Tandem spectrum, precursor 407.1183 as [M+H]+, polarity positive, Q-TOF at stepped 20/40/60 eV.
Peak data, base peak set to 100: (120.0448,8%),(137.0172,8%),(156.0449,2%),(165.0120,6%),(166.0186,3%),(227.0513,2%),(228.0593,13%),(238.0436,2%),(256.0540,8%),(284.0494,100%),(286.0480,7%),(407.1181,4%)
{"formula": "C21H18N4O3S", "smiles": "COc1ccc(NC(=O)c2ccc(NCc3cc(=O)n4ccsc4n3)cc2)cc1", "name": "N-(4-methoxyphenyl)-4-[({5-oxo-5H-[1,3]thiazolo[3,2-a]pyrimidin-7-yl}methyl)amino]benzamide"}
